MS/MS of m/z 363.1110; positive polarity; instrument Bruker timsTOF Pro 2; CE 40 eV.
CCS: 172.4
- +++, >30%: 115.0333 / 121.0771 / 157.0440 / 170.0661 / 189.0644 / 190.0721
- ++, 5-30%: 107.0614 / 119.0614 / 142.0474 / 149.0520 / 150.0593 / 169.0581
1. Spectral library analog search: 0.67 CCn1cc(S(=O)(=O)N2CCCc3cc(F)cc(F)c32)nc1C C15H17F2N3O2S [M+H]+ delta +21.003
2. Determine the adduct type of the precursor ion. [M+H]+
3. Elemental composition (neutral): C14H17F3N4O2S
4. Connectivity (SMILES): CCn1cc(S(=O)(=O)Nc2ccccc2NCC(F)(F)F)nc1C
5. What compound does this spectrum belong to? 1-ethyl-2-methyl-N-{2-[(2,2,2-trifluoroethyl)amino]phenyl}-1H-imidazole-4-sulfonamide
